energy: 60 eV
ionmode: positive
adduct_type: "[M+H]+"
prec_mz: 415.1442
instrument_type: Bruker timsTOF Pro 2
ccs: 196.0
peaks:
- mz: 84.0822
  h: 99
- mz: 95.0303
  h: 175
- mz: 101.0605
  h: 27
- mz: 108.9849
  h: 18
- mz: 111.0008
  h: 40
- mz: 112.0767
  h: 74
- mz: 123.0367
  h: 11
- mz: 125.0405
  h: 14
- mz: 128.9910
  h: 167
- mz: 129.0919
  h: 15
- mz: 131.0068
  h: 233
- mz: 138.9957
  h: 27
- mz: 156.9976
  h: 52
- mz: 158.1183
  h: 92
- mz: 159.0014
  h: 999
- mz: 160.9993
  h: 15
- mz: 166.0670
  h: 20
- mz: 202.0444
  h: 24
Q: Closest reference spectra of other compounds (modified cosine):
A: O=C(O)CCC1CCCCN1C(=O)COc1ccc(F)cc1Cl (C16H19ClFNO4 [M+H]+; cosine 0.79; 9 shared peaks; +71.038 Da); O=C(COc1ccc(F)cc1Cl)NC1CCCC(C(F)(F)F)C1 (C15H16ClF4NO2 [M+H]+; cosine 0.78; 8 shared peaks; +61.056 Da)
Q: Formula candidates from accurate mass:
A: C22H23ClF4O (-1.0 ppm), C19H24ClFN2O5 (+2.8 ppm), C23H24ClFN2S (+8.8 ppm), C16H23F4N2O4P (+9.1 ppm); 187 CHNOPSFCl formulas within 10 ppm
Q: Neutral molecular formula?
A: C19H24ClFN2O5
Q: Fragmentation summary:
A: 159.0014 C7H5ClFO+, 158.1183 C8H16NO2+, 131.0068 C6H5ClF+, 128.9910 C6H3ClF+, 112.0767 C6H10NO+, 95.0303 C6H4F+, 84.0822 C5H10N+
Q: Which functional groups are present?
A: ester; amide; benzene ring; piperidine; aryl fluoride; aryl chloride
Q: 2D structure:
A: CCOC(=O)C1CCCN(C(=O)CN(C)C(=O)COc2ccc(F)cc2Cl)C1
Q: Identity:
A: ethyl 1-{2-[2-(2-chloro-4-fluorophenoxy)-N-methylacetamido]acetyl}piperidine-3-carboxylate
